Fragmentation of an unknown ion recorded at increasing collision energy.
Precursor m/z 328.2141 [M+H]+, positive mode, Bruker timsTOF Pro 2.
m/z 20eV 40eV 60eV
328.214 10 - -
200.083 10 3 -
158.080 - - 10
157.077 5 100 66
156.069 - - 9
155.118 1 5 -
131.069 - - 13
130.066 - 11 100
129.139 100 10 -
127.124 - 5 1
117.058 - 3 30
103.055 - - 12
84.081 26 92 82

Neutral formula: C18H25N5O. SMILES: CN(C)C1CCCN(C(=O)NCc2ccccc2-n2cccn2)C1.
